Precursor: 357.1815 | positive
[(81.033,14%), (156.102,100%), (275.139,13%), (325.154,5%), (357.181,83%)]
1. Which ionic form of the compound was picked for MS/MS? [M+H]+
2. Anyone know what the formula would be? C20H24N2O4
3. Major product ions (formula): 325.154 C19H21N2O3+, 275.139 C15H19N2O3+, 156.102 C8H14NO2+, 81.033 C5H5O+
4. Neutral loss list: CH4O (methanol) to 325.154
5. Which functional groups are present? ester, amide, methoxy, tertiary amine, benzene ring, piperidine, furan
6. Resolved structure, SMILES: c1cccc(N(Cc2ccco2)C(=O)CN2CCC(C(=O)OC)CC2)c1
7. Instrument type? Bruker timsTOF Pro 2
8. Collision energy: 20 eV
9. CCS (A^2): 189.1
